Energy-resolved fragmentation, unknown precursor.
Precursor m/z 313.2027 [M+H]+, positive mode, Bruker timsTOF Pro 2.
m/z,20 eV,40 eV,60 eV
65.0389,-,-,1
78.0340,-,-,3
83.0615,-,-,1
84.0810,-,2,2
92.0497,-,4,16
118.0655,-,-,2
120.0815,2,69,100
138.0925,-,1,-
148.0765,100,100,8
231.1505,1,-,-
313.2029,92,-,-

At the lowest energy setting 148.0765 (C9H10NO+) is the base peak; at the highest, 120.0815 (C8H10N+) is.
Q: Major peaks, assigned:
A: 148.0765 C9H10NO+, 120.0815 C8H10N+, 92.0497 C6H6N+
Q: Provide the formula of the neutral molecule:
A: C18H24N4O
Q: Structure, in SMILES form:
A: Cc1nccn1C1CCCN(C(=O)CCCc2ccccn2)C1
